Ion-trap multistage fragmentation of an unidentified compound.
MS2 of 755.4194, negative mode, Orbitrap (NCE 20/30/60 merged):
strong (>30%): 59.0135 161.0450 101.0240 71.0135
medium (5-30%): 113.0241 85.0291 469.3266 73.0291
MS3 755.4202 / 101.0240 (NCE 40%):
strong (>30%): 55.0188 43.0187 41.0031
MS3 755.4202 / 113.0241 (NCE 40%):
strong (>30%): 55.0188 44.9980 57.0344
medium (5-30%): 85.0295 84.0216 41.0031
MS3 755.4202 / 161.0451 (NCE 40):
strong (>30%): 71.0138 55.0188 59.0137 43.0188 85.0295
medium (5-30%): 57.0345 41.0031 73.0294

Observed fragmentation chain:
C39H63O14-, minus C35H58O11 gives C4H5O3-
C39H63O14-, minus C34H58O11 gives C5H5O3-
C39H63O14-, minus C33H54O9 gives C6H9O5-
{"adduct": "[M+HCOO]-", "formula": "C38H62O12", "class": "Steroids and steroid derivatives / Steroidal glycosides", "smiles": "CC(=O)OC1CC2(C)C3CC=C4C(CC(OC5OC(CO)C(O)C(O)C5O)C(O)C4(C)C)C3(C)CCC2(C)C1C(C)(O)C(=O)CCC(C)(C)O"}
